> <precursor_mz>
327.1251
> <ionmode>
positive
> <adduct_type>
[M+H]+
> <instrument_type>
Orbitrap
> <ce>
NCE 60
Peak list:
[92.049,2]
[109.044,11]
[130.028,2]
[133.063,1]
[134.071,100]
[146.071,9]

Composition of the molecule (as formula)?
C17H15FN4O2
Substructure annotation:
amide; benzene ring; imidazole; aryl fluoride
Translate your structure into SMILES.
O=C(Cc1ccccc1F)NCC(=O)Nc1nc2ccccc2[nH]1
Name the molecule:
N-{[(1H-1,3-BENZODIAZOL-2-YL)CARBAMOYL]METHYL}-2-(2-FLUOROPHENYL)ACETAMIDE
